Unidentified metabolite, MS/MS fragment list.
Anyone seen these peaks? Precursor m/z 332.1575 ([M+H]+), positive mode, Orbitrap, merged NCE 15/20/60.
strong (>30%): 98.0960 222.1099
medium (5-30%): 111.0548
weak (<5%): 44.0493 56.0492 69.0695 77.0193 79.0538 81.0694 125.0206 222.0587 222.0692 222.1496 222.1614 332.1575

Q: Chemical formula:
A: C15H20F3N3O2
Q: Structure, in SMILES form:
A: Cc1ccc(OCC2CCN(C(=O)CCC(F)(F)F)CC2)nn1
